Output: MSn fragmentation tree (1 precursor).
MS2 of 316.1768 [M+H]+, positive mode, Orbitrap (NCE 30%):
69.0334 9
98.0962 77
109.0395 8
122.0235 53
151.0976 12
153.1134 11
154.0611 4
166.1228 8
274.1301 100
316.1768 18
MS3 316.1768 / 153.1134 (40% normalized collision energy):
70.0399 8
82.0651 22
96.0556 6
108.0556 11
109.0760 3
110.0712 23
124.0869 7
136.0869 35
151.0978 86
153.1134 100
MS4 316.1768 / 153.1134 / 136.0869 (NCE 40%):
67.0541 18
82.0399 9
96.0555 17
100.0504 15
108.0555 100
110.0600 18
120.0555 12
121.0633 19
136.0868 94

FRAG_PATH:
C16H22N5O2+, minus C9H9NO2 gives C7H13N4+, minus H3N gives C7H10N3+
1. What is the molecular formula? C16H21N5O2
2. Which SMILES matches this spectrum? CC(C)n1cnnc1C1CCN(C(=O)c2cncc(O)c2)CC1
